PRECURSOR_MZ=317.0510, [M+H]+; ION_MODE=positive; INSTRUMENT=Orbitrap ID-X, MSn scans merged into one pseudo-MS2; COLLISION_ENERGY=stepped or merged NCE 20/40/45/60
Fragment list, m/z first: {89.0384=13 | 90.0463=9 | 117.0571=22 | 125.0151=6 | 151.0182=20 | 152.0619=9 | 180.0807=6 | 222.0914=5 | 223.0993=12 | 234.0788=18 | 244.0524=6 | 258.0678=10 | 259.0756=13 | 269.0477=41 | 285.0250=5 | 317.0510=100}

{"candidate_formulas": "C16H13ClN2OS (0.0 ppm), C11H10F2N4O3S (-1.4 ppm), C10H14F2O7S (+2.8 ppm), C13H11ClF2N2O3 (+3.5 ppm); 36 CHNOPSFCl formulas within 5 ppm", "formula": "C16H13ClN2OS", "fragments": "125.0151 C7H6Cl+; 90.0463 C7H6+; 89.0384 C7H5+", "diagnostic_ions": "125.0151 = chlorobenzyl", "smiles": "COc1ccccc1-n1c(-c2ccc(Cl)cc2)c[nH]c1=S"}
